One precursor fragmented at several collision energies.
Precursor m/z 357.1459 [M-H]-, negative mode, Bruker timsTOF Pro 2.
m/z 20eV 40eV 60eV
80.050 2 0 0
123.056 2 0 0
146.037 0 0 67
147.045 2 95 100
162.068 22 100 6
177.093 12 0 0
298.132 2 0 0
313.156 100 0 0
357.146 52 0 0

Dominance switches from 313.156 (C18H21N2O3-) to 147.045 (C9H7O2-) across the collision energy range.
1. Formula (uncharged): C19H22N2O5
2. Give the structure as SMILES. COc1cc2c(cc1OC)C(CC(=O)O)N(C(=O)c1cccn1C)CC2
